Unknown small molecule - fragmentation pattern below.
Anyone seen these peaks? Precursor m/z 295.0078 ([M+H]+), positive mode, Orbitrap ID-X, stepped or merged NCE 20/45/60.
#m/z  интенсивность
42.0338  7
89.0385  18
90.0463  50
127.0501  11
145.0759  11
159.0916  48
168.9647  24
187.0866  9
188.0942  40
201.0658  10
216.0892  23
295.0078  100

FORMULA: C12H11BrN2O2
SMILES: c1cnc(Oc2ccc(Br)c(C)c2)c(=O)n1C
